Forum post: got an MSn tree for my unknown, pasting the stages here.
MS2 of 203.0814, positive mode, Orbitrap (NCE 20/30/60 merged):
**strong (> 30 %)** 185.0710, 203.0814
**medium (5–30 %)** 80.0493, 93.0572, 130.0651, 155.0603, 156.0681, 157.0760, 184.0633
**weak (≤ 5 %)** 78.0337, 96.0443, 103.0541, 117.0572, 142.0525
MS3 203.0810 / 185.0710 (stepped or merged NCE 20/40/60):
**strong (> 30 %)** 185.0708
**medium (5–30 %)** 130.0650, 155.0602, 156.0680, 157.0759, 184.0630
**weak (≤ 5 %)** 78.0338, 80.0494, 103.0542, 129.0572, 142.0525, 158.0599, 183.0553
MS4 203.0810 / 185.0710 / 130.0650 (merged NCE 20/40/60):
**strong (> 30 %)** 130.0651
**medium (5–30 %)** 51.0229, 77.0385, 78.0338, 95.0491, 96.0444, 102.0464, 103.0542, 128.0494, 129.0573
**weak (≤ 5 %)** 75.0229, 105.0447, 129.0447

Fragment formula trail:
C11H11N2O2+, minus H2O gives C11H9N2O+, minus C2HNO gives C9H8N+
1. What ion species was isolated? [M+H]+
2. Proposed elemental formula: C11H10N2O2
3. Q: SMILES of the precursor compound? O=C(O)c1cccn1Cc1ccncc1
